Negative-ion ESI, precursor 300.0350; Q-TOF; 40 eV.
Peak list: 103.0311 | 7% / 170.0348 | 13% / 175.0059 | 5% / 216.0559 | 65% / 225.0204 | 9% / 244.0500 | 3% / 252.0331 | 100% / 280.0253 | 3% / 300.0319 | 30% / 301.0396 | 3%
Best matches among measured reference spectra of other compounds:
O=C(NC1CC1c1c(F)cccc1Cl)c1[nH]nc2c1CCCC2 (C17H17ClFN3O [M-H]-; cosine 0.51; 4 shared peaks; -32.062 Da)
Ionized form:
[M-H]-
Neutral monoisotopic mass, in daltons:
301.0418
Possible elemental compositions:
C15H9ClFN3O (+1.5 ppm), C14H9FN3O2P (+2.1 ppm), C12H15NO4S2 (-6.6 ppm); 54 CHNOPSFCl formulas within 10 ppm
Empirical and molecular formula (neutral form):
C15H9ClFN3O
Precursor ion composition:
C15H8ClFN3O-
Which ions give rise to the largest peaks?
252.0331 C14H7ClN3-; 216.0559 C14H6N3-; 170.0348 C9H4N3O-
Structural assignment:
O=c1[nH]c(C=Cc2c(F)cccc2Cl)nc2cnccc12
